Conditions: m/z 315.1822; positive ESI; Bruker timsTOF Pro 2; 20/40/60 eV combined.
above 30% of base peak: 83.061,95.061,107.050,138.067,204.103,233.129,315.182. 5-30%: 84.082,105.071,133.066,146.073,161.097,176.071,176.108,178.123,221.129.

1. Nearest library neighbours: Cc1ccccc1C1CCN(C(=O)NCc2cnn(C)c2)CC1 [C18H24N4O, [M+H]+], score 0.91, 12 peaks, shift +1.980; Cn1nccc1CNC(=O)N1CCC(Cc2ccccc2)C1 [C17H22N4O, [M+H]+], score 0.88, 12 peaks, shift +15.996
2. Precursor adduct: [M+H]+
3. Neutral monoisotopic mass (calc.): 314.1743
4. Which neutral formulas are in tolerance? C17H22N4O2 (+2.1 ppm), C15H27N2O3P (-3.2 ppm), C14H28F2O3S (+7.0 ppm), C10H27N4O5P (+9.6 ppm); 28 CHNOPSFCl formulas within 10 ppm
5. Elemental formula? C17H22N4O2
6. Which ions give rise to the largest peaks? 204.103 C12H14NO2+; 95.061 C5H7N2+; 83.061 C4H7N2+
7. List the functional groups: phenol, urea, benzene ring, piperidine, pyrazole
8. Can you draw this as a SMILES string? Cc1n[nH]cc1CNC(=O)N1CCC(c2ccc(O)cc2)CC1
9. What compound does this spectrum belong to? 4-(4-hydroxyphenyl)-N-[(3-methyl-1H-pyrazol-4-yl)methyl]piperidine-1-carboxamide
